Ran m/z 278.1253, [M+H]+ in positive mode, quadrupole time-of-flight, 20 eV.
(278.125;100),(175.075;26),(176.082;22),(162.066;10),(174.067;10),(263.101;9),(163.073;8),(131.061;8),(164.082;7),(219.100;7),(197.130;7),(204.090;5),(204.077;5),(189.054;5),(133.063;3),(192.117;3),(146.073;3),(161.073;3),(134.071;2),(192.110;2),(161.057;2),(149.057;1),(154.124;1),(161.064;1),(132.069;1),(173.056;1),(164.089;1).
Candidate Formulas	C12H15N5O3 (+1.9 ppm), C11H20ClN3O3 (-4.7 ppm), C7H15F4N5O2 (+6.6 ppm); 15 CHNOPSFCl formulas within 10 ppm
Formula	C12H15N5O3
Precursor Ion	C12H16N5O3+
Smiles	CCOCC(=O)Nc1ccc(OC)c(-n2cnnn2)c1
Name	2-ethoxy-N-[4-methoxy-3-(1H-1,2,3,4-tetrazol-1-yl)phenyl]acetamide
